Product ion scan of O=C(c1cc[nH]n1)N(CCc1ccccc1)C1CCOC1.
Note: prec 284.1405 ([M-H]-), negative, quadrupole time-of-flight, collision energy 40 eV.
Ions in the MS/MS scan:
67.031 66 C3H3N2-
80.051 6 C5H6N-
92.028 2
110.035 7 C4H4N3O-
150.068 42 C7H8N3O-
180.077 100 C8H10N3O2-
CCS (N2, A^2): 171.2
